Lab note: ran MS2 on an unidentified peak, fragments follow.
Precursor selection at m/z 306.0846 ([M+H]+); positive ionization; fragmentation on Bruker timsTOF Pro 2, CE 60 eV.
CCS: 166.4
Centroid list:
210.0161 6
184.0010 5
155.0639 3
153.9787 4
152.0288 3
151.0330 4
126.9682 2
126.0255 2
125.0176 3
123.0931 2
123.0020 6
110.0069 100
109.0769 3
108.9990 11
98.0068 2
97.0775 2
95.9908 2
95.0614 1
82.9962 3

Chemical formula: C13H15N5S2
Putative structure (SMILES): Cc1cc(C)n(CCSc2nnc(-c3cccs3)[nH]2)n1
Any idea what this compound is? 3-{[2-(3,5-dimethyl-1H-pyrazol-1-yl)ethyl]sulfanyl}-5-(thiophen-2-yl)-4H-1,2,4-triazole
